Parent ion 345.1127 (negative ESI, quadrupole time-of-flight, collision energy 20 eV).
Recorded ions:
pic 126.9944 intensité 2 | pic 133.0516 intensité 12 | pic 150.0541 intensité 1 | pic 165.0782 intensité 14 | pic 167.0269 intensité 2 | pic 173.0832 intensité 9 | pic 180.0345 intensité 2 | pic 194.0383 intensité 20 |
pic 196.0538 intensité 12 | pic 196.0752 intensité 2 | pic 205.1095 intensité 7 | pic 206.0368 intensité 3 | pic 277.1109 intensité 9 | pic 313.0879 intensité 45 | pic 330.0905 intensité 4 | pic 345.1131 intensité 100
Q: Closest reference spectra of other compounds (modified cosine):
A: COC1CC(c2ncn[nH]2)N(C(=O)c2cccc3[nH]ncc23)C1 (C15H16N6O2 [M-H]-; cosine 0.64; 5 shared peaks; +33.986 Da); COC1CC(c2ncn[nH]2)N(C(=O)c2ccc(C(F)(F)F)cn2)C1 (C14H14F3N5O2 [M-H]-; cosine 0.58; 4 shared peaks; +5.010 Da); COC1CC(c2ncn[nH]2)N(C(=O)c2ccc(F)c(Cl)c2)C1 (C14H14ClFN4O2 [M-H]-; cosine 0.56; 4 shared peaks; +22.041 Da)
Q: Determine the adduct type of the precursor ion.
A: [M-H]-
Q: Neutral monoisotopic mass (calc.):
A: 346.1197
Q: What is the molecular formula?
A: C17H19ClN4O2
Q: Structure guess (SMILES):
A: COC1CC(c2ncn[nH]2)N(CC2=Cc3cc(Cl)ccc3OC2)C1
